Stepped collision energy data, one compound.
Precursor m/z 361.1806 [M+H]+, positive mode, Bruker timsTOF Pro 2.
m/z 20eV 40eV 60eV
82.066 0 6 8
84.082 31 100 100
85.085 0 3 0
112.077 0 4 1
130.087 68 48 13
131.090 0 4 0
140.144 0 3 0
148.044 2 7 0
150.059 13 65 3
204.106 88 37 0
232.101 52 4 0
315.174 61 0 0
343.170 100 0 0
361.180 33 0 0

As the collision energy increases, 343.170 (C16H27N2O4S+) gives way to 84.082 (C5H10N+) as the dominant ion.
Question: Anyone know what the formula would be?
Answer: C16H28N2O5S
Question: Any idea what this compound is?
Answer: 1-[1-(butane-1-sulfonyl)piperidine-4-carbonyl]piperidine-2-carboxylic acid
Question: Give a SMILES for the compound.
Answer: CCCCS(=O)(=O)N1CCC(C(=O)N2CCCCC2C(=O)O)CC1
